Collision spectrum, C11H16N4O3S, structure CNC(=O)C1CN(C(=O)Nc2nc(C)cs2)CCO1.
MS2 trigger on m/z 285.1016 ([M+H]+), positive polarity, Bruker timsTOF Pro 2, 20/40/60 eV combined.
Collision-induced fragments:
70.0289 2 C3H4NO+
73.0106 5
86.0602 23 C4H8NO+
114.0011 10
116.0709 4 C5H10NO2+
141.0122 100 C5H5N2OS+
145.0977 84 C6H13N2O2+
CCS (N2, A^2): 158.9
